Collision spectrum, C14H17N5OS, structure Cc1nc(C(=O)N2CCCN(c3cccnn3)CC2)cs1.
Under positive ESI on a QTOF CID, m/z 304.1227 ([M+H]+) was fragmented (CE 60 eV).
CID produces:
ProductMz: 81.0449 83.9904 84.9743 98.0062 108.0561 125.0171 126.0015 134.0721 136.0867
Abund: 0.041 0.022 0.065 0.269 0.203 0.083 1.000 0.021 0.065
